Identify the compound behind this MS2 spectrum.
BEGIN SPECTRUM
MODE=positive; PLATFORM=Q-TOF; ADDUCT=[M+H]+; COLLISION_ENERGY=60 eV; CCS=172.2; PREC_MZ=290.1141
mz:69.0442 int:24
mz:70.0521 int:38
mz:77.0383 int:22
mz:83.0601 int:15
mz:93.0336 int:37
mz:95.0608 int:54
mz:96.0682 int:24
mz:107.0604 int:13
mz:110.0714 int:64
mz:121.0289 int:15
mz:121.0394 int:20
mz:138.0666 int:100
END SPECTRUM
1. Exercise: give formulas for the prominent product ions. 138.0666 C6H8N3O+; 110.0714 C5H8N3+; 95.0608 C5H7N2+
2. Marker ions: 77.0383 = phenyl
3. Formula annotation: C14H15N3O4
4. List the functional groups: carboxylic acid; amide; benzene ring; pyrazole
5. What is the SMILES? Cc1n[nH]c(C)c1NC(=O)COc1cccc(C(=O)O)c1
